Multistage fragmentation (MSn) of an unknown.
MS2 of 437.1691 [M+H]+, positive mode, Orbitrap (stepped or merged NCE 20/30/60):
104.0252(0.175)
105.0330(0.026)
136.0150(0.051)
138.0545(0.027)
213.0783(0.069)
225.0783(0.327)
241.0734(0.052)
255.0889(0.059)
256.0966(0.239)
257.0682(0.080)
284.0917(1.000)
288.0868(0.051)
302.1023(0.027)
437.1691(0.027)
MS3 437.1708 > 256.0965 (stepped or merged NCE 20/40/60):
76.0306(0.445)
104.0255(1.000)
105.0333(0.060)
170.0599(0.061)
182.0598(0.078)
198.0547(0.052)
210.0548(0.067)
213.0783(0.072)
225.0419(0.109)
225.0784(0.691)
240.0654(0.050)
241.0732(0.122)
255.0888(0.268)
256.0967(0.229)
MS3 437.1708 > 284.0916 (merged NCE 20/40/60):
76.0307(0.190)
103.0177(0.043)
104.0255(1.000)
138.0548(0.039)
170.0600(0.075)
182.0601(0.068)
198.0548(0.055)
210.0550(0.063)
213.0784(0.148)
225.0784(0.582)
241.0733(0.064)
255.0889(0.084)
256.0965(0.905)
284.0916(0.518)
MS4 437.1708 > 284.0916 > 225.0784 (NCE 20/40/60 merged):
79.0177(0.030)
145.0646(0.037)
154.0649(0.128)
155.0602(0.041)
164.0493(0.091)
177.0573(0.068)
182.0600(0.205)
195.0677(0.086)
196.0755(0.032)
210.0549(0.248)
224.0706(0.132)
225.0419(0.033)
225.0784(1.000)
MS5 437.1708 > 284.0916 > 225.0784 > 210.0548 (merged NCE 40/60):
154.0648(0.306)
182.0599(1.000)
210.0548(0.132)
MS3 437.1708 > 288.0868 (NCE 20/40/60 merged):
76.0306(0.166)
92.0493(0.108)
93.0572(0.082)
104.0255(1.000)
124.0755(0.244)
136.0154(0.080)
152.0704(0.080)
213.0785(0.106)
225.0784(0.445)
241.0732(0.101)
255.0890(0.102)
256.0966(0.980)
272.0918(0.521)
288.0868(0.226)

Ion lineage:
C24H25N2O6+ -(C9H11NO3)-> C15H14NO3+
C24H25N2O6+ -(C8H11NO2)-> C16H14NO4+ -(C2H3O2)-> C14H11NO2+ -(CH3)-> C13H8NO2+
Formula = C24H24N2O6
Smiles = COc1ccc(OC)c(NC(=O)c2ccc(C(=O)Nc3cc(OC)ccc3OC)cc2)c1
Name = N,N'-bis(2,5-dimethoxyphenyl)terephthalamide
